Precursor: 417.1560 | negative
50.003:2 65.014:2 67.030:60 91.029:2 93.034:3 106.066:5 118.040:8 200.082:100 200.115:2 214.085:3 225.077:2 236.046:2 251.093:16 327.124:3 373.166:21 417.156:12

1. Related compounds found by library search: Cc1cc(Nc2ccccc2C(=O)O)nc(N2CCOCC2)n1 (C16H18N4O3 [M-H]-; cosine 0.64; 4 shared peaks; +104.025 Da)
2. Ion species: [M-H]-
3. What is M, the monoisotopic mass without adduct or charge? 418.1641
4. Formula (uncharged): C23H22N4O4
5. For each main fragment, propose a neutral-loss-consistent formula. 373.166 C22H21N4O2-; 327.124 C20H15N4O-; 251.093 C14H11N4O-; 200.082 C11H10N3O-; 118.040 C6H4N3-; 106.066 C7H8N-; 67.030 C3H3N2-
6. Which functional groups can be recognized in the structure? carboxylic acid; amide; benzene ring; pyrazole
7. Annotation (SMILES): CCOc1ccccc1C1C=C(C(=O)O)Nc2c(C(=O)Nc3cccc(C)c3)cnn21
8. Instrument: Orbitrap ID-X
9. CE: merged NCE 20/30/60
